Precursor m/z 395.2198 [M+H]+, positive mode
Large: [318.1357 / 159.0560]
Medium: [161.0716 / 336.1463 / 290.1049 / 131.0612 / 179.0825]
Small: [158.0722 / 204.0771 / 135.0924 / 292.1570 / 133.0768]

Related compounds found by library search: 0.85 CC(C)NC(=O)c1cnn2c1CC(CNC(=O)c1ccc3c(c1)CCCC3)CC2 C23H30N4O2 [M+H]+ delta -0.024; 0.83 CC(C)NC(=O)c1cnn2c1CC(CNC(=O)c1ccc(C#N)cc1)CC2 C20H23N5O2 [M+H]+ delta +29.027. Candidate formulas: C12H28FN10O2P (+1.7 ppm), C21H26N6O2 (+2.0 ppm), C18H30N6O2S (-6.5 ppm), C29H27F (+7.2 ppm), C15H30F4N2O5 (+8.7 ppm); 66 CHNOPSFCl formulas within 10 ppm. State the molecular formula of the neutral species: C21H26N6O2. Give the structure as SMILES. O=C(NC(C)C)c1cnn2c1CC(CNC(=O)c1ccc3c(c1)ncn3C)CC2. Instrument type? Bruker timsTOF Pro 2. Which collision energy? 40 eV. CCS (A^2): 194.8.
